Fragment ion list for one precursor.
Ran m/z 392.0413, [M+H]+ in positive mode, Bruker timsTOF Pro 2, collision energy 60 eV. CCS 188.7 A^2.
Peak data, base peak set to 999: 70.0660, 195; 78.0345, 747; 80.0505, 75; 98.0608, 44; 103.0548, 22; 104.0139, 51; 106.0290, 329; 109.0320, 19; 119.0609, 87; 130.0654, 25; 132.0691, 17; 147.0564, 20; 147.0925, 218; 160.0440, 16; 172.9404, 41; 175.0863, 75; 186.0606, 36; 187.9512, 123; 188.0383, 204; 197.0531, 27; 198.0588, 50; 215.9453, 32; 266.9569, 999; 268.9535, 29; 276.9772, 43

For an [M+H]+ ion, the uncharged species has mass 392.0413 - 1.0073 = 391.0340 Da.
Elemental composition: C17H15BrFN3O2, +2.2 ppm, RDBE 11.
Assign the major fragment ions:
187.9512 C6H4BrFN+, loss of C11H12N2O2
175.0863 C10H11N2O+, loss of C7H5BrFNO
119.0609 C7H7N2+, loss of C10H9BrFNO2
106.0290 C6H4NO+, loss of C11H12BrFN2O
70.0660 C4H8N+, loss of C13H8BrFN2O2; pyrrolinium (proline/pyrrolidine immonium)
Product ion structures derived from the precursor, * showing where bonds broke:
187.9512 *Nc1ccc(Br)c(F)c1
175.0863 *c1cccc(C(=O)N2CCCC2)n1
70.0660 *N1CCCC1
The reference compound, O=C(Nc1ccc(Br)c(F)c1)c1cccc(C(=O)N2CCCC2)n1, has the formula C17H15BrFN3O2.
